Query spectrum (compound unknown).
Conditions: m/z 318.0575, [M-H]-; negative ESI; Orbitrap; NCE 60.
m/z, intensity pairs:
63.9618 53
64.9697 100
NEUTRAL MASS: 319.0645
FRAGMENTS: 64.9697 HO2S-; 63.9618 O2S-
FORMULA: C13H18ClNO4S
SMILES: CC(C)c1ccc(Cl)c(S(=O)(=O)N(C)C(C)C(=O)O)c1
